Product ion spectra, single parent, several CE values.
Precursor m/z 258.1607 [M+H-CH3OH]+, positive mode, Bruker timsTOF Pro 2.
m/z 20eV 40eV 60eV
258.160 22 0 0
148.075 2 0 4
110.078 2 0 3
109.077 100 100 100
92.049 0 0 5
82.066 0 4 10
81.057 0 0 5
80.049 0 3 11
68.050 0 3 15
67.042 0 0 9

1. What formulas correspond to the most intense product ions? 109.077 C6H9N2+, 80.049 C5H6N+, 68.050 C4H6N+
2. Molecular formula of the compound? C16H23N3O2
3. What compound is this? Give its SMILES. c1(CO)ccc(CN2CCCC(N3CCNC3=O)C2)cc1
